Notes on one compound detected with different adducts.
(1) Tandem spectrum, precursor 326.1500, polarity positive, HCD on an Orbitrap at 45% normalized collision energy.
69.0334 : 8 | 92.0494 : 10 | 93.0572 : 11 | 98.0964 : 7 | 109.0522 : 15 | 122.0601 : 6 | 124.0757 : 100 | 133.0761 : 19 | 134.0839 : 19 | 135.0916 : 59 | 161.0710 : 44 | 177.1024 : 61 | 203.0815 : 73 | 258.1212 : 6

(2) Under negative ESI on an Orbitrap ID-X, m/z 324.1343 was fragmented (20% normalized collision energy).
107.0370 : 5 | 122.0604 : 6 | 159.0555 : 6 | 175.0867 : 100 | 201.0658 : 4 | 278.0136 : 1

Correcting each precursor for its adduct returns 325.1427 from 326.1500 as [M+H]+, 325.1416 from 324.1343 as [M-H]-.
FORMULA	C18H19N3O3
FRAGMENTS	from the [M+H]+ precursor, 203.0815 C11H11N2O2+; 177.1024 C10H13N2O+; 161.0710 C9H9N2O+; 135.0916 C8H11N2+; 124.0757 C7H10NO+
SMILES	COc1ccc(NC(=O)Nc2ccc3c(c2)CCN3C(C)=O)cc1
